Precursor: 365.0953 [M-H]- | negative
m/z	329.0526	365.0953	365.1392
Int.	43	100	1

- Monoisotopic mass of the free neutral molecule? 366.1038
- Formula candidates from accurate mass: C10H22ClF2N4O4P (-2.6 ppm), C18H20F2N2S2 (-2.8 ppm), C20H18N2O3S (-3.4 ppm), C17H19ClF4O2 (+4.4 ppm); 69 CHNOPSFCl formulas within 5 ppm
- What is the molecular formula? C20H18N2O3S
- Canonical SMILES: Cc1ccc(-c2csc(NC(=O)c3ccc4c(c3)OCCO4)n2)c(C)c1
- Instrument: Orbitrap ID-X
- Energy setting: 20% (normalized)
